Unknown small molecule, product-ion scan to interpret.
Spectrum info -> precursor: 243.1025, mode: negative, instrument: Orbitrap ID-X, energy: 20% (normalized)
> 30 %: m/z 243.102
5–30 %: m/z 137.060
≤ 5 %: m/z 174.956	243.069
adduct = [M-H]-
precursor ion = C15H15O3-
formula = C15H16O3
rdbe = 8
np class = Shikimates and Phenylpropanoids; Stilbenoids
smiles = COc1cc(O)cc(CCc2ccccc2O)c1
name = Batatasin IV
main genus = Dioscorea
